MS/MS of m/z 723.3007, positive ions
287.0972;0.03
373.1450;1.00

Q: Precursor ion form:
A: [2M+Na]+
Q: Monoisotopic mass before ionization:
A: 350.1554
Q: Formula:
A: C17H20F2N4O2
Q: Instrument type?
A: Bruker timsTOF Pro 2
Q: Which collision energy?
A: stepped 20/40/60 eV
Q: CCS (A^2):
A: 246.6
